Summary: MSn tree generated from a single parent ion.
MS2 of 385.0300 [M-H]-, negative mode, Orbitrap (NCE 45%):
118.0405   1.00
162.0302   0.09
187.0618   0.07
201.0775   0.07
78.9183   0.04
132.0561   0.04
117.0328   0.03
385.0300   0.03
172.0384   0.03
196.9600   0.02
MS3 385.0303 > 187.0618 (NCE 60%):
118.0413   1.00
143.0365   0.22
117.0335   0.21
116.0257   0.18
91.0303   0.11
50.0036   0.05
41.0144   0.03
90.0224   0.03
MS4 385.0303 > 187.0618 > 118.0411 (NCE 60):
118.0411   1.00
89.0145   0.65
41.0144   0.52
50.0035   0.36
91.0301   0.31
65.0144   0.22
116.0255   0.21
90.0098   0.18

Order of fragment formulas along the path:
C17H14BrN4O2- -(C8H7BrO)-> C9H7N4O- -(C3H3NO)-> C6H4N3-
{"formula": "C17H15BrN4O2", "smiles": "O=C(c1ccc2[nH]cnc2n1)N1CCOC(c2ccc(Br)cc2)C1"}
